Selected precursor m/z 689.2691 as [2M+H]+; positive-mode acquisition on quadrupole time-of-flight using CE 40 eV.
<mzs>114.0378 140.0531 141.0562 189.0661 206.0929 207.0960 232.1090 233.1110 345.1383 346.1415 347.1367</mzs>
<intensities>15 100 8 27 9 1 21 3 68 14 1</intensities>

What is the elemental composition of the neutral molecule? C17H20N4O2S
Propose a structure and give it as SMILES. N1CCN(c2cccc(C(=O)NC(C)c3sc(C)nc3C)c2)C1=O
